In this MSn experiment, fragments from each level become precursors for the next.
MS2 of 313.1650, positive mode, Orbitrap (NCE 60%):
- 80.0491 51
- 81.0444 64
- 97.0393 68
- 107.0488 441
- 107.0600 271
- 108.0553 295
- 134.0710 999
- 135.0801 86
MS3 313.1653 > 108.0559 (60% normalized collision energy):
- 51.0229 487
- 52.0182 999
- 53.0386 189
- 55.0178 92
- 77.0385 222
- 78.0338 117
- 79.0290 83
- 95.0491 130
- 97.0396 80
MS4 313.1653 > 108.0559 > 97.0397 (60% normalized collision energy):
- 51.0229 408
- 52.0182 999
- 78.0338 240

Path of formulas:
C17H21N4O2+ -(C12H15NO2)-> C5H6N3+
- Precursor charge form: [M+H]+
- So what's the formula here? C17H20N4O2
- Report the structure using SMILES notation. CCOc1ccc(CC(=O)NC2CN(c3cnccn3)C2)cc1
